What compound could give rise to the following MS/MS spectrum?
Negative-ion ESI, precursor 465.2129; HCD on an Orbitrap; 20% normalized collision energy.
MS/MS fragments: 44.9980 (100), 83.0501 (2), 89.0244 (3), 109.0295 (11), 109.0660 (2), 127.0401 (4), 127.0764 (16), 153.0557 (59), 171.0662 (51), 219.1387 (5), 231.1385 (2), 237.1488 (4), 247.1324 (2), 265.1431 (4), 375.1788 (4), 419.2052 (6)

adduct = [M+HCOO]-
fragments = 237.1488 C14H21O3-; 219.1387 C14H19O2-; 171.0662 C8H11O4-; 153.0557 C8H9O3-; 127.0764 C7H11O2-; 127.0401 C6H7O3-; 109.0295 C6H5O2-; 44.9980 CHO2-
formula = C23H32O7
class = Naphthofurans
np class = Terpenoids > Sesquiterpenoids > Drimane sesquiterpenoids
smiles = CC(O)C(O)C=CC=CC(=O)OC1C=C2COC(=O)C2(O)C2(C)CCCC(C)(C)C12
name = threo-6'-Hydroxyustusolate C
main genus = Aspergillus
